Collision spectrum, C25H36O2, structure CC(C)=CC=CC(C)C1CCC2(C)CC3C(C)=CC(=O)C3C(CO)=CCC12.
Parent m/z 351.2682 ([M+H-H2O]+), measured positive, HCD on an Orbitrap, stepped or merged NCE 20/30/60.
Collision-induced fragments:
mz_values <- c(67.0540, 81.0696, 91.0540, 93.0697, 105.0696, 107.0854, 109.0647, 109.1011, 119.0854, 133.1012, 145.1012, 157.1011, 199.1484, 295.2062, 333.2580, 351.2685)
intensity_values <- c(17, 14, 8, 8, 12, 9, 10, 23, 9, 8, 7, 8, 16, 14, 9, 100)
ann <- c("C5H7+", "C6H9+", "C7H7+", "C7H9+", "C8H9+", "C8H11+", "C7H9O+", "C8H13+", "C9H11+", "C10H13+", "C11H13+", "C12H13+", "C15H19+", "C21H27O+", "C25H33+", "C25H35O+")
